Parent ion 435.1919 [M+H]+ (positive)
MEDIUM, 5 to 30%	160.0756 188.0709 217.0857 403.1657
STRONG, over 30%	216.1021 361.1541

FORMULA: C25H26N2O5
NEUTRAL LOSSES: CH4O (methanol) to 403.1657
RDBE: 14
SMILES: COC(=O)CC1c2cc(OC)c(OC)cc2CCN1C(=O)c1cc(C)c2ccccc2n1
INSTRUMENT: Orbitrap ID-X
COLLISION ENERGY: NCE 30
